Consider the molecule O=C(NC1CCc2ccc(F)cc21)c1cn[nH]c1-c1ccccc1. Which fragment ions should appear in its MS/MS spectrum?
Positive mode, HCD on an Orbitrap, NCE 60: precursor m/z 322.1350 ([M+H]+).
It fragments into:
95.0489	0.03
104.0492	0.03 C7H6N+
109.0446	0.06 C7H6F+
115.0540	0.29 C9H7+
116.0492	0.06 C8H6N+
118.0649	0.05 C8H8N+
128.0493	0.02 C9H6N+
133.0447	0.10 C9H6F+
135.0603	0.88 C9H8F+
144.0443	0.23 C9H6NO+
145.0759	0.11 C9H9N2+
171.0554	1.00 C10H7N2O+
